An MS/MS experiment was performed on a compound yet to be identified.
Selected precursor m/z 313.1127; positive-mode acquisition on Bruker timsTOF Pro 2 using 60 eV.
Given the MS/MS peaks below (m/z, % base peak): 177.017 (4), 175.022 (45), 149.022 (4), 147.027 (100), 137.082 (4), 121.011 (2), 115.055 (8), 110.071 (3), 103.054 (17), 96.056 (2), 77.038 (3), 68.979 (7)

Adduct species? [M+H]+
Predicted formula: C16H16N4OS
Inferred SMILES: Cc1c(C(=O)N2CCn3c(C)nnc3C2)sc2ccccc12
Title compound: 3-methyl-7-(3-methyl-1-benzothiophene-2-carbonyl)-5H,6H,7H,8H-[1,2,4]triazolo[4,3-a]pyrazine
